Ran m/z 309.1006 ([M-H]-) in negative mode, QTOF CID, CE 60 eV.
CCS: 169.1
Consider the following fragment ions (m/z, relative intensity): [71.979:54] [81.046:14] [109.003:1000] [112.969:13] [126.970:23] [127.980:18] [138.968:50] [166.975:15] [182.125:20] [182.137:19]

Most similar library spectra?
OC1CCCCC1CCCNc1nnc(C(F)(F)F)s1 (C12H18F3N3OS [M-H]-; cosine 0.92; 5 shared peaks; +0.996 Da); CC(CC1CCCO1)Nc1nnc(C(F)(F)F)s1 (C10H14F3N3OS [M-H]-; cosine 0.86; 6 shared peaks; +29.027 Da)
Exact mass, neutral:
310.1075
Candidate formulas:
C11H17F3N4OS (+1.2 ppm), C9H14N10OS (+1.9 ppm), C11H20FN2O5P (-4.9 ppm), C7H17F3N4O6 (-6.9 ppm); 45 CHNOPSFCl formulas within 10 ppm
Deduce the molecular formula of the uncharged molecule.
C11H17F3N4OS
Which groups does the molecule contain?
tertiary amine; morpholine; trifluoromethyl
Give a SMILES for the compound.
CC(CNc1nnc(C(F)(F)F)s1)N1CCOCC1C
